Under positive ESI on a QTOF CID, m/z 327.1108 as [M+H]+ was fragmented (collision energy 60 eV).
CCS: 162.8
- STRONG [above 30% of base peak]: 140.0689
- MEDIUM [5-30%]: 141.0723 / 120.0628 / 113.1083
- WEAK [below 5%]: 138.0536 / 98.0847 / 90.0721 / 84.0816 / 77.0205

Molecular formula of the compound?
C11H17F3N4O2S
Structure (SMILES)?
CC(N1CCN(S(=O)(=O)c2ccnn2C)CC1)C(F)(F)F
